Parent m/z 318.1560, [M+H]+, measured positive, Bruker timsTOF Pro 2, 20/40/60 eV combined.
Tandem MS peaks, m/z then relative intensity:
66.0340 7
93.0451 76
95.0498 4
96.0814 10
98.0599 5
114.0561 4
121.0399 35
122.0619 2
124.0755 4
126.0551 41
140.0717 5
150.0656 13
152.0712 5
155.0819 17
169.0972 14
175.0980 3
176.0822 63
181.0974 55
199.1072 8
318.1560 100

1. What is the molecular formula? C15H19N5O3
2. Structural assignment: CNC(=O)C1CC(=O)N(C2CN(C(=O)c3cnc(C)cn3)C2)C1
